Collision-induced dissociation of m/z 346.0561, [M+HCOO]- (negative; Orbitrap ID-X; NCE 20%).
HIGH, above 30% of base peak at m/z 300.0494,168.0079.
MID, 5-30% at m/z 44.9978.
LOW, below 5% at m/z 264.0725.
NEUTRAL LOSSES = CH2O2 (formic acid from the adduct) to 300.0494
FORMULA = C10H12ClN5O4
SMILES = Nc1nc(Cl)nc2c1ncn2C1OC(CO)C(O)C1O
NAME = 2-Chloroadenosine
REPORTED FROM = Ophiocordyceps sinensis
